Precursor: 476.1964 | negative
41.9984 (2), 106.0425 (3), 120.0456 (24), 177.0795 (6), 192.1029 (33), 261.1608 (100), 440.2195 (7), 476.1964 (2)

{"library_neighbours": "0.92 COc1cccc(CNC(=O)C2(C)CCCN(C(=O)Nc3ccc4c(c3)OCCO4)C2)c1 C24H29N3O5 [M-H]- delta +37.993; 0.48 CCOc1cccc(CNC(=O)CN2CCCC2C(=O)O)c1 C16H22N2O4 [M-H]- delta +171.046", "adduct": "[M+Cl]-", "neutral_mass": "441.2264", "formula": "C24H31N3O5", "fragments": "261.1608 C15H21N2O2-; 192.1029 C11H14NO2-; 120.0456 C7H6NO-", "name": "N1-(3,5-DIMETHOXYPHENYL)-N3-[(3-METHOXYPHENYL)METHYL]-3-METHYLPIPERIDINE-1,3-DICARBOXAMIDE", "smiles": "COc1cccc(CNC(=O)C2(C)CCCN(C(=O)Nc3cc(OC)cc(OC)c3)C2)c1", "instrument": "Orbitrap ID-X, MSn scans merged into one pseudo-MS2", "collision_energy": "stepped or merged NCE 20/30/40/60"}
